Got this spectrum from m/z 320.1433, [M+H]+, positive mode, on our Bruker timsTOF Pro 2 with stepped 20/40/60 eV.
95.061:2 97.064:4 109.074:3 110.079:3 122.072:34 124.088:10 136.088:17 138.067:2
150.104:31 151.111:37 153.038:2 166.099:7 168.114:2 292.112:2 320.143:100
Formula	C16H21N3O2S
Precursor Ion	C16H22N3O2S+
Fragments	150.104 C8H12N3+, 136.088 C7H10N3+, 124.088 C6H10N3+, 122.072 C6H8N3+
Rdbe	8
Smiles	n1nc(CS(=O)(=O)c2ccc(C)c(C)c2)n(C)c1C1CCC1
